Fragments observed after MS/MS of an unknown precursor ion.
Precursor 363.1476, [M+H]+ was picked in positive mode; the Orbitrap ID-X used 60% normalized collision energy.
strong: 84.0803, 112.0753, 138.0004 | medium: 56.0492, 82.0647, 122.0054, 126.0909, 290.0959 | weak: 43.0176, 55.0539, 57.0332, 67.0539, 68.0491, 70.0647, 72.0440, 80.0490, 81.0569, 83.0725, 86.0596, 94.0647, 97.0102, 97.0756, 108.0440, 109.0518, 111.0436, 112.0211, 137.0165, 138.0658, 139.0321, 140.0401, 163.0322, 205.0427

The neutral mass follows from [M+H]+ as 363.1476 - 1.0073 = 362.1403 Da.
Within 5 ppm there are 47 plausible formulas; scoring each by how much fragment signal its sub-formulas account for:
C11H23N8O2PS +0.3 ppm, 100%
C10H19FN10O2S +1.7 ppm, 100%
C17H22N4O3S -2.6 ppm, 100%
Candidate C17H22N4O3S preferred (-2.6 ppm, RDBE 9); candidates such as C11H23N8O2PS achieve the same coverage only with more heteroatom kinds.
Breaking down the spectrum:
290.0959 C14H16N3O2S+, loss of C3H7NO
138.0004 C6H4NOS+, loss of C11H19N3O2
126.0909 C7H12NO+, loss of C10H11N3O2S
122.0054 C6H4NS+, loss of C11H19N3O3
112.0753 C6H10NO+, loss of C11H13N3O2S
84.0803 C5H10N+, loss of C12H13N3O3S; tetrahydropyridinium (piperidine type)
82.0647 C5H8N+, loss of C12H15N3O3S
Here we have N-({5-[5-(1-ACETYLPIPERIDIN-4-YL)-1,2,4-OXADIAZOL-3-YL]THIOPHEN-2-YL}METHYL)PROPANAMIDE, C17H22N4O3S, whose SMILES is CCC(=O)NCc1ccc(-c2noc(C3CCN(C(C)=O)CC3)n2)s1.
